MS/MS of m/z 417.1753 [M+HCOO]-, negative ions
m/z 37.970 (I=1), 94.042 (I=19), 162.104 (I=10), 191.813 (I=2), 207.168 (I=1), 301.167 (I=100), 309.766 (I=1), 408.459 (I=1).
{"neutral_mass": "372.1773", "candidate_formulas": "C15H20N10O2 (+0.1 ppm), C19H29FO4S (+0.1 ppm), C17H23F3N4O2 (-0.6 ppm); 73 CHNOPSFCl formulas within 10 ppm", "formula": "C17H23F3N4O2", "fragments": "301.167 C16H21N4O2-", "smiles": "O=C(C1CCN(c2cnccn2)CC1)N1CCCC(O)(C(F)(F)F)CC1", "instrument": "Bruker timsTOF Pro 2", "collision_energy": "40 eV", "ccs": "192.8"}
